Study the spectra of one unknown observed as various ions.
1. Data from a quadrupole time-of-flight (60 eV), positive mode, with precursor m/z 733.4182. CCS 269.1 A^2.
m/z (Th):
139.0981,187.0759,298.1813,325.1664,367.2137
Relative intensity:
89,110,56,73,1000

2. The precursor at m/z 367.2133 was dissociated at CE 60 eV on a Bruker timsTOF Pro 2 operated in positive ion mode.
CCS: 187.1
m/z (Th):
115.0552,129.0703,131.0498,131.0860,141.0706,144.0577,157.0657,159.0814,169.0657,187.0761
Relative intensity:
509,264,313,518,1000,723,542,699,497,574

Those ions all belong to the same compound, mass 366.2055 from 733.4182 as [2M+H]+, 366.2060 from 367.2133 as [M+H]+.
Formula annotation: C21H26N4O2
Main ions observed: from the [2M+H]+ precursor, 367.2137 C21H27N4O2+; 325.1664 C18H21N4O2+; 298.1813 C19H24NO2+; 187.0759 C12H11O2+; 139.0981 C6H11N4+
Please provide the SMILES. CC(C)c1ccc2c(c1)C1(CCO2)CC1C(=O)N1CCn2cnnc2C1C
